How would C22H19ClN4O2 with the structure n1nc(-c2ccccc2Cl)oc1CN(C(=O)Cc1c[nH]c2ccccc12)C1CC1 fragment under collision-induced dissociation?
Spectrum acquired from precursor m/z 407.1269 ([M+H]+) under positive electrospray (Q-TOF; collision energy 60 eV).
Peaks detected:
short (up to 5%): [103.055,70.065,77.039]
medium (5 to 30%): [181.017,138.996]
tall (over 30%): [130.066]
